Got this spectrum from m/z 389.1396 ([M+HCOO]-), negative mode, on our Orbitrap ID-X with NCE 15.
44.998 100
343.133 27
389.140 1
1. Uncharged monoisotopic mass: 344.1406
2. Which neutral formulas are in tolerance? C15H24N2O5S (+2.3 ppm), C13H26FO7P (+4.0 ppm), C10H25ClN6O3S (+4.8 ppm); 35 CHNOPSFCl formulas within 5 ppm
3. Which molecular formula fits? C15H24N2O5S
4. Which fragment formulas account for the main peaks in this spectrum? 343.133 C15H23N2O5S-
5. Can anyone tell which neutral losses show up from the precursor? CH2O2 (formic acid from the adduct) to 343.133
6. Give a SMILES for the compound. C1CC(CNC(=O)c2cc(C)oc2C)(OC)CCN1S(C)(=O)=O
